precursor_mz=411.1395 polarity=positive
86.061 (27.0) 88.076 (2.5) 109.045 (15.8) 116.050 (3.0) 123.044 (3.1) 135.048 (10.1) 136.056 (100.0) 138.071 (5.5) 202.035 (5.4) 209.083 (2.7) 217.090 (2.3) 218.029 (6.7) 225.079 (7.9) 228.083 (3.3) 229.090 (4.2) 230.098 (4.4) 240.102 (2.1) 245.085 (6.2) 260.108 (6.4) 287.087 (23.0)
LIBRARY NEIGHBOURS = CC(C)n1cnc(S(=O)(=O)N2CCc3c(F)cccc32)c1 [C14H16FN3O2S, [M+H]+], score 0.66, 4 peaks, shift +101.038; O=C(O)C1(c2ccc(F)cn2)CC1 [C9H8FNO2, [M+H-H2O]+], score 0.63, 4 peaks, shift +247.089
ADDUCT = [M+H]+
FORMULA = C19H23FN2O5S
DIAGNOSTIC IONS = 109.045 = fluorobenzyl
NAME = 4-fluoro-N-[2-(4-methoxyphenoxy)ethyl]-3-(morpholine-4-sulfonyl)aniline
SMILES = COc1ccc(OCCNc2ccc(F)c(S(=O)(=O)N3CCOCC3)c2)cc1
INSTRUMENT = Bruker timsTOF Pro 2
COLLISION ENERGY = 40 eV
CCS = 199.5
